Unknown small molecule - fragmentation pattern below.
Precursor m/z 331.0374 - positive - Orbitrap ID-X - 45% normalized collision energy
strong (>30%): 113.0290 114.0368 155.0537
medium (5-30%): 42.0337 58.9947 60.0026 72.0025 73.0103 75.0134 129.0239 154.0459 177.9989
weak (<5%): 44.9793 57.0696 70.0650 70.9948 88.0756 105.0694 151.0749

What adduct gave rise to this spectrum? [M+H]+. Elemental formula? C13H12F2N2O2S2. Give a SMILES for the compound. Cc1nc(C)c(S(=O)(=O)N2CCc3c(F)cc(F)cc32)s1.
